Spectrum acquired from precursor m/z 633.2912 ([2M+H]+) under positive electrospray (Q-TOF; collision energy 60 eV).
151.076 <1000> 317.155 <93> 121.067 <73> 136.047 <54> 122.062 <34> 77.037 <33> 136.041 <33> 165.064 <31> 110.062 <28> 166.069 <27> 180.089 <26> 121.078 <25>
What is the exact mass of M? 316.1423. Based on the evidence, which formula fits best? C17H20N2O4. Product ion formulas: 136.041 C7H6NO2+, 121.067 C8H9O+. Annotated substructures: amide, methoxy, benzene ring, pyridine. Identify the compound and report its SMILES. COc1ccc(CN(C)C(=O)c2ccn(C)c(=O)c2)c(OC)c1.
